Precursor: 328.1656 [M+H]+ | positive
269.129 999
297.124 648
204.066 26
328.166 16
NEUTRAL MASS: 327.1583
FORMULA: C18H21N3O3
FRAGMENTS: 297.124 C17H17N2O3+, 269.129 C16H17N2O2+
SMILES: CNC(=O)C1(NC(=O)c2cc3ccccc3c(OC)n2)CCCC1
INSTRUMENT: Orbitrap ID-X
COLLISION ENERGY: NCE 15%
